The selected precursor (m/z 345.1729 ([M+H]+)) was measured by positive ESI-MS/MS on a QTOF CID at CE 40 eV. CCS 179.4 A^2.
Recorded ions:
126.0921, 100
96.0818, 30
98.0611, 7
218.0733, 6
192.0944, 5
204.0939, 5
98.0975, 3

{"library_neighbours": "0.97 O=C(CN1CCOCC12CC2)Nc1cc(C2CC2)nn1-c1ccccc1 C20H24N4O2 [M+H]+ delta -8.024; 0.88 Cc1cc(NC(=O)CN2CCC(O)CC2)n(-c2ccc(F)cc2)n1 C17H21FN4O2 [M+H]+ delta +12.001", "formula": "C18H21FN4O2", "fragments": "126.0921 C7H12NO+, 98.0611 C5H8NO+, 96.0818 C6H10N+", "rdbe": "10", "smiles": "c1(NC(=O)CN2CCOCC23CC3)cc(C)nn1-c1ccc(F)cc1", "name": "N-[1-(4-fluorophenyl)-3-methyl-1H-pyrazol-5-yl]-2-{7-oxa-4-azaspiro[2.5]octan-4-yl}acetamide"}
